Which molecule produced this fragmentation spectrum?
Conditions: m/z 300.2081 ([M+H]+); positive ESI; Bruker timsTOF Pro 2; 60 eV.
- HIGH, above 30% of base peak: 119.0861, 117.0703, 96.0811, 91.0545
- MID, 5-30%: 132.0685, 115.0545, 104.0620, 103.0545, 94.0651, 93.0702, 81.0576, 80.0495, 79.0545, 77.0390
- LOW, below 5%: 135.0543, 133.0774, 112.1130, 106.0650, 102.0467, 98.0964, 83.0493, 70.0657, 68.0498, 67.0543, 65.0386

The [M+H]+ assignment implies a neutral mass of 300.2081 - 1.0073 = 299.2008 Da.
Exam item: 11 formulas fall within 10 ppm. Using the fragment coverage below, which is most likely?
C15H26FN3O2 -0.3 ppm, 75%
C18H25N3O +3.5 ppm, 99%
C11H22FN9 +8.7 ppm, 95%
Going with C18H25N3O here - most fragments fit it, +3.5 ppm off, RDBE 8.
Reading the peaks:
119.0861 C9H11+, loss of C9H15N3O
117.0703 C9H9+, loss of C9H17N3O
104.0620 C8H8+, loss of C10H18N3O
103.0545 C8H7+, loss of C10H19N3O
96.0811 C6H10N+, loss of C12H16N2O
94.0651 C6H8N+, loss of C12H18N2O
91.0545 C7H7+, loss of C11H19N3O; benzyl/tropylium
79.0545 C6H7+, loss of C12H19N3O
77.0390 C6H5+, loss of C12H21N3O; phenyl
Candidate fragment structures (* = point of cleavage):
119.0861 *Cc1ccccc1CC
117.0703 *Cc1ccccc1CC
104.0620 *c1ccccc1CC
103.0545 *c1ccccc1CC
Annotation: CCc1ccccc1Cc1noc(CC2CCN(C)CC2)n1, C18H25N3O
